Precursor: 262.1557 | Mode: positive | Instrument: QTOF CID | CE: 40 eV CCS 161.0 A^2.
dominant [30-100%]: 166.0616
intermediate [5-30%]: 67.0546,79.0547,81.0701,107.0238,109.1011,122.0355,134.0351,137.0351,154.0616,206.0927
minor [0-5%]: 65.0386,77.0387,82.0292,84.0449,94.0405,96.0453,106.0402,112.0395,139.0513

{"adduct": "[M+H]+", "formula": "C14H19N3O2", "groups": "ester, methoxy, aniline nitrogen, pyrrolidine, pyrimidine", "smiles": "COC(=O)c1cnc(N2CCCC2C2CCC2)nc1"}
